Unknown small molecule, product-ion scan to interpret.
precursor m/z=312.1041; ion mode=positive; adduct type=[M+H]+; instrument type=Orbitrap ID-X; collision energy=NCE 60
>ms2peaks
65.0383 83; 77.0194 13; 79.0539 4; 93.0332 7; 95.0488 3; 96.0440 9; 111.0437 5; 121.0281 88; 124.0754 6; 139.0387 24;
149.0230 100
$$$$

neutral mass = 311.0969
fragments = 149.0230 C8H5O3+; 121.0281 C7H5O2+; 65.0383 C5H5+
formula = C15H15F2NO4
smiles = O=C(O)c1cccc(C(=O)NCC23OCCCC2C3(F)F)c1
